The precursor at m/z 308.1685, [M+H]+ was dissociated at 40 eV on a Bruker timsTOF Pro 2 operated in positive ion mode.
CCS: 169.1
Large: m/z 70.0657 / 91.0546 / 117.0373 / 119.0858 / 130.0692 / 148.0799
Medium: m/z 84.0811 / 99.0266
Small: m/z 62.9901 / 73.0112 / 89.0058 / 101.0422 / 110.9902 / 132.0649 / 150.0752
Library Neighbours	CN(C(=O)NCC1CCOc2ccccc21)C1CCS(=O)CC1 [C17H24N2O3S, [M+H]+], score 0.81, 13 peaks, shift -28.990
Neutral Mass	307.1606
Candidate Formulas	C17H25NO2S (+2.0 ppm), C12H26ClN5S (+4.8 ppm), C13H25NO7 (-6.1 ppm), C9H21F4N5O2 (-6.2 ppm), C10H22FN7OS (+7.1 ppm); 18 CHNOPSFCl formulas within 10 ppm
Formula	C17H25NO2S
Name	N-methyl-N-(1-oxo-1lambda4-thian-4-yl)-3-phenylpentanamide
Smiles	CCC(CC(=O)N(C)C1CCS(=O)CC1)c1ccccc1
